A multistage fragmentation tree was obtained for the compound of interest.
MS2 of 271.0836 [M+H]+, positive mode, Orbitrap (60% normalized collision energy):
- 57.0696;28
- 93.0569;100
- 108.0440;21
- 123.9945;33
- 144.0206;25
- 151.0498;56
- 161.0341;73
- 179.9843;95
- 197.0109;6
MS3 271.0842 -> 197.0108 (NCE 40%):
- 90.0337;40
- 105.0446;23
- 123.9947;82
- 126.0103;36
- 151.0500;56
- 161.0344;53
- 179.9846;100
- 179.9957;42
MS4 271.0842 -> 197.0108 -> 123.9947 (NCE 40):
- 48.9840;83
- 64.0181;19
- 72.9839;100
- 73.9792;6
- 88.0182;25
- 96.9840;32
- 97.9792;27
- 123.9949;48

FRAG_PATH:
C12H16ClN2O3+ -(C4H10O)-> C8H6ClN2O2+ -(C2H3NO2)-> C6H3ClN+
- What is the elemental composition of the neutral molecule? C12H15ClN2O3
- 2D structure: N(C(=O)NC(C)(C)C)c1cc(C(=O)O)ccc1Cl
